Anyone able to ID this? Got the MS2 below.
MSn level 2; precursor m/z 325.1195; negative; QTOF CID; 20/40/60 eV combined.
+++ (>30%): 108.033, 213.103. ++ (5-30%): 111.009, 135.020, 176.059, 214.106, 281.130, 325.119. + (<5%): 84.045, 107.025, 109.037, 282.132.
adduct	[M-H]-
neutral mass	326.1267
precursor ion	C18H17N2O4-
fragments	281.130 C17H17N2O2-, 213.103 C13H13N2O-, 176.059 C9H8N2O2-, 135.020 C6H3N2O2-, 111.009 C5H3O3-, 108.033 C5H4N2O-
formula	C18H18N2O4
smiles	Cc1ccc(Cn2cccc(NC(=O)C3CC3C(=O)O)c2=O)cc1
